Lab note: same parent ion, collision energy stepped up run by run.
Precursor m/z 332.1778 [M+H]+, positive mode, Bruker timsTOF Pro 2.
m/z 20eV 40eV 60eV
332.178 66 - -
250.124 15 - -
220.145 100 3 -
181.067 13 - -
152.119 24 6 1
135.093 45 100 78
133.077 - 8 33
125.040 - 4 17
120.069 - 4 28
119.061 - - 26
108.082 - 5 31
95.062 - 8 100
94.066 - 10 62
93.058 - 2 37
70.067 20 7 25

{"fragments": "250.124 C14H17FNO2+; 181.067 C10H10FO2+; 125.040 C7H6FO+; 70.067 C4H8N+", "formula": "C18H22FN3O2", "smiles": "Cn1cc(C2CCCN2C(=O)CCCOc2cccc(F)c2)cn1"}
